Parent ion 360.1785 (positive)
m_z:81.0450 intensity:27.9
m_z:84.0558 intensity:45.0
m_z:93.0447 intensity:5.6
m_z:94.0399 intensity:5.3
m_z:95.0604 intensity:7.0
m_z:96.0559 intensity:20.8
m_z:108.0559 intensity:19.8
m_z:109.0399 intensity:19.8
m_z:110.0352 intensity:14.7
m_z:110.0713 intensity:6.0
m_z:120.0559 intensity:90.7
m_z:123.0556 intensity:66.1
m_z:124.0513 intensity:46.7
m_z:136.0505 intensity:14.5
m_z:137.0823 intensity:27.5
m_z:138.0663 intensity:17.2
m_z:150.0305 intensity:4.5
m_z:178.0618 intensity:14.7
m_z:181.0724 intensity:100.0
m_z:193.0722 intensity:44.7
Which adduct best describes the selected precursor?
[M+H]+
Which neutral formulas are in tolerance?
C16H21N7O3 (+1.8 ppm), C13H25N7O3S (-7.6 ppm), C15H28F3NO3S (-8.3 ppm), C21H21N5O (-9.4 ppm); 56 CHNOPSFCl formulas within 10 ppm
Which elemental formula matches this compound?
C16H21N7O3
Label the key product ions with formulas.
181.0724 C7H9N4O2+; 124.0513 C5H6N3O+; 123.0556 C6H7N2O+; 120.0559 C6H6N3+; 84.0558 C3H6N3+
Propose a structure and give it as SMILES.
CC(C)n1nccc1NC(=O)CCn1cnc2c1c(=O)n(C)c(=O)n2C
Instrument:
Bruker timsTOF Pro 2
Energy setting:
60 eV
Collision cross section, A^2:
185.1
